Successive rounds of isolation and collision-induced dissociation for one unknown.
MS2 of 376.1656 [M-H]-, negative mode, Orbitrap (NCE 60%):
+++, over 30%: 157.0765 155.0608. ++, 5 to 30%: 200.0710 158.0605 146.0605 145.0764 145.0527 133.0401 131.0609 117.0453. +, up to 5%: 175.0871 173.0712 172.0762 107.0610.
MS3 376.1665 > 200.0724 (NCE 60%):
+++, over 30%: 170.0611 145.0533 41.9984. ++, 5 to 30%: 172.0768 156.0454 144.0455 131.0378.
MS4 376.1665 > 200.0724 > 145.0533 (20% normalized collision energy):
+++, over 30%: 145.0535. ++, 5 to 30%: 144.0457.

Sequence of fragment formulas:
C22H22N3O3- -(C10H12N2O)-> C12H10NO2- -(C3H3O)-> C9H7NO-
Based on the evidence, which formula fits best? C22H23N3O3. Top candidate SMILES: O=C1Cc2cc(CCCC(=O)Nc3ccccc3N3CCCC3=O)ccc2N1.
